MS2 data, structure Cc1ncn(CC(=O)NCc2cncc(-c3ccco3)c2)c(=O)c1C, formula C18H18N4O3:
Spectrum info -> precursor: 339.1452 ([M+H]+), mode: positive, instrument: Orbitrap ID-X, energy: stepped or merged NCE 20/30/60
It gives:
>30% at m/z 165.0659 [C8H9N2O2+].
5-30% at m/z 68.0493	69.0333 [C4H5O+]	107.0602 [C6H7N2+]	137.0707 [C7H9N2O+]	155.0814	175.0867 [C10H11N2O+]	339.1453 [C18H19N4O3+].
